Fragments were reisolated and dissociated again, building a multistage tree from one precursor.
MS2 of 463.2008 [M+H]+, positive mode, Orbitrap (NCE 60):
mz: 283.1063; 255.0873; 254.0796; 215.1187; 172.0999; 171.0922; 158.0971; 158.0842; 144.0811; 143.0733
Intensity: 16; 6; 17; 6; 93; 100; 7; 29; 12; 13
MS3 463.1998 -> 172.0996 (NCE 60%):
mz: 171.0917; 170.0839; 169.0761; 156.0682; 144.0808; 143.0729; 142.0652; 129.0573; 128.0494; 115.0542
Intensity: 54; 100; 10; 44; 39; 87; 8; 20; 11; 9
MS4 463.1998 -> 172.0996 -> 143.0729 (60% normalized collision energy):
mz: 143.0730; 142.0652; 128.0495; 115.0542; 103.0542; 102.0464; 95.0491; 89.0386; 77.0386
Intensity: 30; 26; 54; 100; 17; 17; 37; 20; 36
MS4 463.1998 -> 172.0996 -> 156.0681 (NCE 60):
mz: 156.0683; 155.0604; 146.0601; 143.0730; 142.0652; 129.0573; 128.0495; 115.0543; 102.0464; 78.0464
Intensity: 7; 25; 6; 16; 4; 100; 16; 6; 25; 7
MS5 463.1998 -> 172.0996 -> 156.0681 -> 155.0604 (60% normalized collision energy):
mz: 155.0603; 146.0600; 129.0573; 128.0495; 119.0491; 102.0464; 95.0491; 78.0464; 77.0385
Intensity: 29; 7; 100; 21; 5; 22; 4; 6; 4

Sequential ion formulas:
C25H27F4N2O2+ -(C14H15F4O2)-> C11H12N2+ -(CH3N)-> C10H9N+
C25H27F4N2O2+ -(C14H15F4O2)-> C11H12N2+ -(CH4)-> C10H8N2+ -(H)-> C10H7N2+
- Elemental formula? C25H26F4N2O2
- Structure, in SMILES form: Cc1ccc2c(NCC(O)(CC(C)(C)c3cc(F)cc4c3OCC4)C(F)(F)F)cccc2n1
- Name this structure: Mapracorat
